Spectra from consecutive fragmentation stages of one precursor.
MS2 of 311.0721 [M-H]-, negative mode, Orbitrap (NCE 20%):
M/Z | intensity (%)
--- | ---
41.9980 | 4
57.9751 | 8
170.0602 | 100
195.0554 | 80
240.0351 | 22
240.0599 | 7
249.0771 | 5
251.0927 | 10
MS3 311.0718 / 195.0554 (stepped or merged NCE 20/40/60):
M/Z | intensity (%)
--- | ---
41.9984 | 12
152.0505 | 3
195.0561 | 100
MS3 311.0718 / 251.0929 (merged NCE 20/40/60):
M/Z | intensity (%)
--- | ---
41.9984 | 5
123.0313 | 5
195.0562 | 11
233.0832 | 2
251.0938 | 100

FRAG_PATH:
C14H11N6OS-, minus N2S gives C14H11N4O-
Question: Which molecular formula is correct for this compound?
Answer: C14H12N6OS
Question: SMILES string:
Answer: Cn1nnc(NC(=S)NC(=O)c2ccc3ccccc3c2)n1
